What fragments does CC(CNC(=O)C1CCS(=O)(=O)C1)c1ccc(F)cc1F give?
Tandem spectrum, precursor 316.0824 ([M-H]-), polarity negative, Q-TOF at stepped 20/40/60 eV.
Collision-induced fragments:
63.963|15 O2S-
64.971|11 HO2S-
90.987|9 C2H3O2S-
148.056|12 C9H7FN-
150.073|100 C9H9FN-
232.115|32
296.076|27 C14H15FNO3S-
Collision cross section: 170.7
